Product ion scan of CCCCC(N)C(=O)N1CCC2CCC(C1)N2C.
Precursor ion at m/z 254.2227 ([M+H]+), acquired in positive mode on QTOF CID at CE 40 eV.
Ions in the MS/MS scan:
86.097 36
96.082 8
98.097 16
110.097 2
112.113 7
113.108 26
141.139 100
